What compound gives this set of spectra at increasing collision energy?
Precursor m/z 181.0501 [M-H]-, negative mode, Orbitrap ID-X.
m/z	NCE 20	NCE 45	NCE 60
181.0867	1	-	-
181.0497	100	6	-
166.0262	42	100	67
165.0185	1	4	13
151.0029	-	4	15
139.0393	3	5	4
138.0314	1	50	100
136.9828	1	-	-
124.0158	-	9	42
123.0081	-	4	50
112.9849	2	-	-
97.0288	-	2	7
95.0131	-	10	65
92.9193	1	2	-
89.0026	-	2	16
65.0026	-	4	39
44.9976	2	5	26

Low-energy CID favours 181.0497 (C9H9O4-), whereas high-energy CID favours 138.0314 (C7H6O3-).
Q: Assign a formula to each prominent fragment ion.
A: 166.0262 C8H6O4-; 165.0185 C8H5O4-; 151.0029 C7H3O4-; 138.0314 C7H6O3-; 124.0158 C6H4O3-; 123.0081 C6H3O3-; 95.0131 C5H3O2-; 89.0026 C6HO-
Q: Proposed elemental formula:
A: C9H10O4
Q: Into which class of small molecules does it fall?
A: Organooxygen compounds
Q: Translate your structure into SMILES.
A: COc1cc(O)cc(O)c1C(C)=O
Q: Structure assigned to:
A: 1-(2,4-Dihydroxy-6-methoxyphenyl)ethan-1-one
